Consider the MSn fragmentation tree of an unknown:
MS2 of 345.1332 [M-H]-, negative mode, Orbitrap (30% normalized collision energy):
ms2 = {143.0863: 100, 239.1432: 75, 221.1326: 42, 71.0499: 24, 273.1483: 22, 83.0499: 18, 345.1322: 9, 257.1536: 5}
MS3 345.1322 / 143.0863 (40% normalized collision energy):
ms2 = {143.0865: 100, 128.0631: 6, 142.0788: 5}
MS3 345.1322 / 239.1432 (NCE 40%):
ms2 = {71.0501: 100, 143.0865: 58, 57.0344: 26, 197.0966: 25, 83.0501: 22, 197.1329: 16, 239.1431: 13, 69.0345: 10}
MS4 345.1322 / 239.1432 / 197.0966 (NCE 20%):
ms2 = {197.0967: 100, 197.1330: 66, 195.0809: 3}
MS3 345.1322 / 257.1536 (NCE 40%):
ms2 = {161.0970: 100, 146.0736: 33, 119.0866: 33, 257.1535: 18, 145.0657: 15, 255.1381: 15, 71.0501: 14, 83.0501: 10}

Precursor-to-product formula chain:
C19H21O6-, minus C8H10O6 gives C11H11-
C19H21O6-, minus C2H2O5 gives C17H19O-, minus C3H6 gives C14H13O-
C19H21O6-, minus C2O4 gives C17H21O2-
Formula: C19H22O6
Class: Lipids and lipid-like molecules > Prenol lipids > Terpene lactones
Smiles: C=C1CC23CC1(O)CCC2C1=CC2OC(=O)C(C)(C2O)C1C3C(=O)O
Name: Gibberellic Acid 3-Isolactone
